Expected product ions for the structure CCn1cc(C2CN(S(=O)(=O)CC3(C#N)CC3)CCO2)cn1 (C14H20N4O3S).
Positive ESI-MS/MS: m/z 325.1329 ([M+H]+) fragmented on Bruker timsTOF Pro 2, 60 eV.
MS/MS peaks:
125.073 100
97.040 50 C4H5N2O+
123.093 50 C7H11N2+
97.077 32 C5H9N2+
180.112 23 C9H14N3O+
95.062 21
133.077 18 C8H9N2+
83.062 18 C4H7N2+
97.050 18
94.065 17 C6H8N+
137.093 15
122.070 15 C6H8N3+
